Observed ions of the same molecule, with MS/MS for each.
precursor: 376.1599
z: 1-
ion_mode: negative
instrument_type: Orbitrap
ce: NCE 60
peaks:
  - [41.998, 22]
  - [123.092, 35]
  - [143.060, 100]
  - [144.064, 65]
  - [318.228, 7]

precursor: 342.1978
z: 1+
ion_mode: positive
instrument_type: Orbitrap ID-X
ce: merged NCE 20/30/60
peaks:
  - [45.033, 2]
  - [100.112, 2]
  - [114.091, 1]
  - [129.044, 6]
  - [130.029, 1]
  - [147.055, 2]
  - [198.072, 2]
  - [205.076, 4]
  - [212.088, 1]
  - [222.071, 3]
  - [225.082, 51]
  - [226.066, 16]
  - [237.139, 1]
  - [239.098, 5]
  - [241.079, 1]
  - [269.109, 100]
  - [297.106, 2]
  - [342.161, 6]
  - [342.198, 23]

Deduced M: 341.1905 from 376.1599 as [M+Cl]-, 341.1905 from 342.1978 as [M+H]+.
So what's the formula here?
C20H24FN3O
What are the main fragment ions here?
from the [M+Cl]- precursor, 41.998 CNO-
Elucidated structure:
CCN(CC)CCN1C(=O)c2ccccc2NC1c1cccc(F)c1
